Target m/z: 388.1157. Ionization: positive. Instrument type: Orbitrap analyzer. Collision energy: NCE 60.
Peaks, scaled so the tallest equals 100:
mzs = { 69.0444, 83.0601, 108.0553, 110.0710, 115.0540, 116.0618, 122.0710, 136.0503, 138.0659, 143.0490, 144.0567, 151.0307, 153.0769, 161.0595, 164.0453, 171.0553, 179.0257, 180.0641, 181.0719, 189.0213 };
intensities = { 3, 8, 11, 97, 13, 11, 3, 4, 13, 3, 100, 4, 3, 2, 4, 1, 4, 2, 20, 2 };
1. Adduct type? [M+H]+
2. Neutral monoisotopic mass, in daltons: 387.1098
3. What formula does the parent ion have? C18H19ClN5O3+
4. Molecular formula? C18H18ClN5O3
5. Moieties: amide, imide, urea, benzene ring, imidazole, aryl chloride
6. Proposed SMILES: c1cc(Cl)ccc1C1CC1C(=O)NCC1(c2nccn2C)NC(=O)NC1=O
